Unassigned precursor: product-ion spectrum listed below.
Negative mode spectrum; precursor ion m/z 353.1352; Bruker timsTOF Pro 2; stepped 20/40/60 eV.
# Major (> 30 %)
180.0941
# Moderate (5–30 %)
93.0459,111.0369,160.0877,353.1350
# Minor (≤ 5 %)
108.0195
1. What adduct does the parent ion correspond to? [M-H]-
2. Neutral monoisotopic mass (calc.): 354.1416
3. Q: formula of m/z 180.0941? C9H11FN3-
4. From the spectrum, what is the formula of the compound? C15H17F3N6O
5. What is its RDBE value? 9
6. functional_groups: urea; pyridine; piperazine; pyrazole; aryl fluoride
7. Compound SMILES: N(C(=O)N1CCN(c2ncccc2F)CC1)c1cnn(CC(F)F)c1
